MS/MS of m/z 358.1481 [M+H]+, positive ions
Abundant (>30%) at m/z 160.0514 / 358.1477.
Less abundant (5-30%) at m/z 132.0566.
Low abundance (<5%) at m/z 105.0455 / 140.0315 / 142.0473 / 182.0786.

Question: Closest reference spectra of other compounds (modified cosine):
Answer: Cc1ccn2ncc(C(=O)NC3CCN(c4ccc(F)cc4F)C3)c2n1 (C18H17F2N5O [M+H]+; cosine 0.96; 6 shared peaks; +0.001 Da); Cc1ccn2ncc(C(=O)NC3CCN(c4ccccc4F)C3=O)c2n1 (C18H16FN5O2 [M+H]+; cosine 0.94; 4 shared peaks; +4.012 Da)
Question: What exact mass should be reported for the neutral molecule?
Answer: 357.1401
Question: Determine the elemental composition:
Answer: C18H17F2N5O
Question: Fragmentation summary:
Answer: 160.0514 C8H6N3O+
Question: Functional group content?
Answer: amide; aniline nitrogen; benzene ring; pyrrolidine; pyrazole; pyrimidine; aryl fluoride
Question: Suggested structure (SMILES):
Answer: c1(F)cccc(F)c1N1CCC(NC(=O)c2cnn3ccc(C)nc23)C1
Question: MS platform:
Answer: Bruker timsTOF Pro 2
Question: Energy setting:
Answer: 20/40/60 eV combined
Question: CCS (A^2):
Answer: 181.2
